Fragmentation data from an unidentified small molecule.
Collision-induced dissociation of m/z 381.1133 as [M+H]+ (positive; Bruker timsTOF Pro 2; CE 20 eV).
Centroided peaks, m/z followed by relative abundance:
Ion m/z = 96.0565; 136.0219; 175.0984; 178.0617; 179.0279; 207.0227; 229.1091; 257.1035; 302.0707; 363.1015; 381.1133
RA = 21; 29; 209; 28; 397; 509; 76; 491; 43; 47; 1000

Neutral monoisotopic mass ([M+H]+): 381.1133 - 1.0073 = 380.1060 Da
163 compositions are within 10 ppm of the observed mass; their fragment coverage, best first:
C10H18ClFN10OS +0.5 ppm, 100%
C18H16N6O2S +1.3 ppm, 100%
C15H17FN6O3S -1.7 ppm, 100%
C16H23Cl2FN2O3 -2.5 ppm, 100%
Tied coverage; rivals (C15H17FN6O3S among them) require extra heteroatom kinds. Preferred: C18H16N6O2S, +1.3 ppm, RDBE 14.
Assign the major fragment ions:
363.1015 C18H15N6OS+, loss of water (H2O)
302.0707 C13H12N5O2S+, loss of C5H5N
229.1091 C12H13N4O+, loss of C6H4N2OS
179.0279 C8H7N2OS+, loss of C10H10N4O
175.0984 C9H11N4+, loss of C9H6N2O2S
Each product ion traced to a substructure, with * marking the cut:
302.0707 *Cn1ccc(NC(=O)CCc2nc(-c3ccsc3)no2)n1
229.1091 *CCC(=O)Nc1ccn(Cc2ccncc2)n1
179.0279 *CCc1nc(-c2ccsc2)no1
175.0984 *Nc1ccn(Cc2ccncc2)n1
Solution: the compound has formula C18H16N6O2S and SMILES O=C(CCc1nc(-c2ccsc2)no1)Nc1ccn(Cc2ccncc2)n1.
